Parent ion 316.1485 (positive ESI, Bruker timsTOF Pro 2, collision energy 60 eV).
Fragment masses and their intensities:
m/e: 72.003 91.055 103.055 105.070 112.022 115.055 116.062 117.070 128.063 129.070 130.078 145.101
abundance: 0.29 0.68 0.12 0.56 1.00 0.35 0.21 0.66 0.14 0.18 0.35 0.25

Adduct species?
[M+H]+
Molecular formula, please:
C17H21N3OS
Best-matching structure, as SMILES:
CCC1Cc2ccccc2CN1C(=O)NCc1nc(C)cs1
